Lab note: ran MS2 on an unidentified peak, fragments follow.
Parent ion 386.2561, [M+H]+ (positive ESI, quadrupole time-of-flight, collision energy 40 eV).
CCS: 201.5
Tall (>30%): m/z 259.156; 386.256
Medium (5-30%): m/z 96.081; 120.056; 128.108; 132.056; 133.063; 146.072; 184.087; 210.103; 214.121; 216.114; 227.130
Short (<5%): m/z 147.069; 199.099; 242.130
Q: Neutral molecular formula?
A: C21H31N5O2
Q: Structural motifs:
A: methoxy; aniline nitrogen; pyridine; piperidine
Q: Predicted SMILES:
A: COCC1CCN(c2nc3cccnc3nc2N2CCC(COC)CC2)CC1
Q: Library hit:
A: 4-(methoxymethyl)-1-{3-[4-(methoxymethyl)piperidin-1-yl]pyrido[2,3-b]pyrazin-2-yl}piperidine
